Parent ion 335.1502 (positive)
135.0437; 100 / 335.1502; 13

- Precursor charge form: [M+H]+
- Possible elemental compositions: C19H18N4O2 (-0.2 ppm), C10H20FN8O2P (-0.5 ppm), C16H27FO2S2 (-2.2 ppm), C18H22O6 (+3.8 ppm); 28 CHNOPSFCl formulas within 5 ppm
- Formula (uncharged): C19H18N4O2
- Key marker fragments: 135.0437 = methylenedioxybenzyl or methoxybenzoyl
- Give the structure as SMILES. Cc1ccc(-c2nnc(C)c(NCc3ccc4c(c3)OCO4)n2)cc1
- Name: N-[(2H-1,3-BENZODIOXOL-5-YL)METHYL]-6-METHYL-3-(4-METHYLPHENYL)-1,2,4-TRIAZIN-5-AMINE
- Which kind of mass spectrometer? Orbitrap ID-X
- Collision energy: 30% (normalized)
